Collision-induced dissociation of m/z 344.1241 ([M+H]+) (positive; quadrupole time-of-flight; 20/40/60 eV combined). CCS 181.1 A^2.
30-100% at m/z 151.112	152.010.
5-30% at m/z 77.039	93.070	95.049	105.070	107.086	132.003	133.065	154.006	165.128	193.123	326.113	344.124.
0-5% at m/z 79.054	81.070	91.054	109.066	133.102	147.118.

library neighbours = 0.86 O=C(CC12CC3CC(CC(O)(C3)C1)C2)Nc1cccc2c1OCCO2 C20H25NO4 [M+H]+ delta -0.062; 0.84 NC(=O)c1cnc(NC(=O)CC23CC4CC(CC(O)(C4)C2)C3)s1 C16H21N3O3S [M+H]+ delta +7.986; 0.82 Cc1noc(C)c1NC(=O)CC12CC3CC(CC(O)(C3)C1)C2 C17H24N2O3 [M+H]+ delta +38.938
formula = C15H19F2N3O2S
precursor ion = C15H20F2N3O2S+
fragments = 326.113 C15H18F2N3OS+; 193.123 C12H17O2+; 165.128 C11H17O+; 152.010 C3H4F2N3S+; 107.086 C8H11+; 105.070 C8H9+; 95.049 C6H7O+; 93.070 C7H9+
name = N-[5-(difluoromethyl)-1,3,4-thiadiazol-2-yl]-2-(3-hydroxyadamantan-1-yl)acetamide
smiles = O=C(CC12CC3CC(CC(O)(C3)C1)C2)Nc1nnc(C(F)F)s1
